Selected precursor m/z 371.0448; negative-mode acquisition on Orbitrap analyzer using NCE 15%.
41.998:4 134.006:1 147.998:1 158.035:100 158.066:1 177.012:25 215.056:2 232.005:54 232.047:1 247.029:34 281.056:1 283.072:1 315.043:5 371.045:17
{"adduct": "[M-H]-", "neutral_mass": "372.0528", "formula": "C16H12N4O5S", "fragments": "247.029 C10H7N4O2S-, 41.998 CNO-", "rdbe": "13", "smiles": "COC(=O)c1ccc(CSc2n[nH]c(=O)c3cc(-c4ccco4)nn23)o1", "name": "METHYL 5-({[2-(FURAN-2-YL)-4-OXO-4H,5H-PYRAZOLO[1,5-D][1,2,4]TRIAZIN-7-YL]SULFANYL}METHYL)FURAN-2-CARBOXYLATE"}
